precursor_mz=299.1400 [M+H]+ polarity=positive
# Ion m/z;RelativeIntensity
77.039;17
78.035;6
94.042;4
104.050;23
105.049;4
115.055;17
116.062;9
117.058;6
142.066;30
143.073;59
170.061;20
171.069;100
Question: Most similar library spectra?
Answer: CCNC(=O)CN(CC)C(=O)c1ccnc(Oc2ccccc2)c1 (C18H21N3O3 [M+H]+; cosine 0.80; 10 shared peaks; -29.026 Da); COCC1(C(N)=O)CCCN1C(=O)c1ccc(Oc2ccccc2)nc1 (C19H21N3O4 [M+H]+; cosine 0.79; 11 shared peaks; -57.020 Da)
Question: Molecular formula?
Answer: C17H18N2O3
Question: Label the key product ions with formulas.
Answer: 171.069 C11H9NO+; 170.061 C11H8NO+; 143.073 C10H9N+; 142.066 C10H8N+; 77.039 C6H5+
Question: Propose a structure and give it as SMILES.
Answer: CC1(CO)CCN1C(=O)c1ccnc(Oc2ccccc2)c1
Question: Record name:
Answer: [2-methyl-1-(2-phenoxypyridine-4-carbonyl)azetidin-2-yl]methanol
Question: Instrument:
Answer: Bruker timsTOF Pro 2
Question: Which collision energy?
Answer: 60 eV
